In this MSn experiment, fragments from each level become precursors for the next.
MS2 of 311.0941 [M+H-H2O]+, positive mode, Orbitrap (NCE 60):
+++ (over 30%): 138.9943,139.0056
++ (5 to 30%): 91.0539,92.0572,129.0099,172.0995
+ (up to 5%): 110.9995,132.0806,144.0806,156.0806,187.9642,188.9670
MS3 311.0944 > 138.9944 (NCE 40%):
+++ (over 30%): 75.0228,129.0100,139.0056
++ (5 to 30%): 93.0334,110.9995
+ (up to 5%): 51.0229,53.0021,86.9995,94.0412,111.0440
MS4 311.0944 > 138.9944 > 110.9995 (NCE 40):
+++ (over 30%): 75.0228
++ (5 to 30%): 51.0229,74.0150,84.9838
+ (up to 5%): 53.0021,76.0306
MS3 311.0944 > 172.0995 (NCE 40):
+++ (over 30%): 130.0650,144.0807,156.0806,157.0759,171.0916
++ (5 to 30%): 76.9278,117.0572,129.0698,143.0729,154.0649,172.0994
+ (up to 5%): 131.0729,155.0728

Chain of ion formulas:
C18H16ClN2O+ -(C11H12N2)-> C7H4ClO+ -(CO)-> C6H4Cl+
C18H16ClN2O+ -(C7H4ClO)-> C11H12N2+
Q: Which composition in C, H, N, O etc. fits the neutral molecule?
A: C18H17ClN2O2
Q: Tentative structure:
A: Cn1cc(C(O)CNC(=O)c2cccc(Cl)c2)c2ccccc21
